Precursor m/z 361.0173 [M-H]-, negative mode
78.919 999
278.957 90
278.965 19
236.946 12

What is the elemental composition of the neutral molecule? C14H14BrF3N2O
Fragment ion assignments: 78.919 Br-
Any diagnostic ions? 78.919 = bromide
Substructure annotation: amide, benzene ring, indole, aryl fluoride, aryl bromide
Translate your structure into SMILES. CCCN(CC(F)F)C(=O)c1cc2c(F)cc(Br)cc2[nH]1
Which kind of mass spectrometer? Bruker timsTOF Pro 2
CE: 60 eV
Collision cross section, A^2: 168.4
